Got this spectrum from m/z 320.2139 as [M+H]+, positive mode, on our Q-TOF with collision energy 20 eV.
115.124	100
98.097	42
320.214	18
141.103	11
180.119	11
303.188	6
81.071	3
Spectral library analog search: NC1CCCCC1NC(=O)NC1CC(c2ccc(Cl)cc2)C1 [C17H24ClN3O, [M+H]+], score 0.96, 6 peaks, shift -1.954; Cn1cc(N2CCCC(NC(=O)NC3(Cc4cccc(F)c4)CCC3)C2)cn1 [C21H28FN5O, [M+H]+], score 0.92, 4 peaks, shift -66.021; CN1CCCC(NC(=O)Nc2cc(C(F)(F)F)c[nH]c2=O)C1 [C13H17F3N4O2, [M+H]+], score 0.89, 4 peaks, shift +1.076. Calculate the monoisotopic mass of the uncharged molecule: 319.2060. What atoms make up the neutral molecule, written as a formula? C18H26FN3O. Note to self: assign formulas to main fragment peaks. 141.103 C7H13N2O+; 115.124 C6H15N2+; 98.097 C6H12N+. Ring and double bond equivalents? 7. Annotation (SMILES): NC1CCCCC1NC(=O)NC1CCC(c2cccc(F)c2)C1.
